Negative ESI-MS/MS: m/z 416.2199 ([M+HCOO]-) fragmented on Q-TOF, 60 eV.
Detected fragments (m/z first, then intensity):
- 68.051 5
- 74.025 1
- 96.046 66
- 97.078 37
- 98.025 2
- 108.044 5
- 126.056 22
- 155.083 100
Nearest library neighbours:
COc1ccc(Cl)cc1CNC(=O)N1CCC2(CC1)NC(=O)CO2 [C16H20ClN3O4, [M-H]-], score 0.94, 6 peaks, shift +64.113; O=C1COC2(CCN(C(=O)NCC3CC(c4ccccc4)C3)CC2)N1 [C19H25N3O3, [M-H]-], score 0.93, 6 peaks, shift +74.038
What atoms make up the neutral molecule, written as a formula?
C21H29N3O3
Can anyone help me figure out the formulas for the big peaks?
155.083 C7H11N2O2-, 126.056 C6H8NO2-, 97.078 C5H9N2-, 96.046 C5H6NO-, 68.051 C4H6N-
SMILES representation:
O=C1COC2(CCN(C(=O)NCC3(Cc4ccccc4)CCCC3)CC2)N1
